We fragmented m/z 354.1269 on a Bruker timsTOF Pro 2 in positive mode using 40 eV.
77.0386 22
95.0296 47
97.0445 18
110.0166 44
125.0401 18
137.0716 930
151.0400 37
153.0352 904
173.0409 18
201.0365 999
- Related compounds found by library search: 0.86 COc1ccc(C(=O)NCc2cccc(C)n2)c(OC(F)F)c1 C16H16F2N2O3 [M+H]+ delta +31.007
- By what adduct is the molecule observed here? [M+H]+
- Possible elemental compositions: C14H20ClN7S (+1.9 ppm), C16H17F2N3O4 (+2.6 ppm), C11H17F6N3O3 (+6.3 ppm), C9H14F3N9O3 (+6.9 ppm), C11H24ClN7S2 (-7.6 ppm); 80 CHNOPSFCl formulas within 10 ppm
- Which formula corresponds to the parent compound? C16H17F2N3O4
- Formula, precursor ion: C16H18F2N3O4+
- Fragment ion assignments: 201.0365 C9H7F2O3+; 153.0352 C8H6FO2+
- Any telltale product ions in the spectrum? 77.0386 = phenyl
- Anyone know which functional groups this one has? amide, methoxy, benzene ring, pyrazole
- Deduced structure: COc1ccc(C(=O)NCc2cc3n(n2)CCCO3)c(OC(F)F)c1
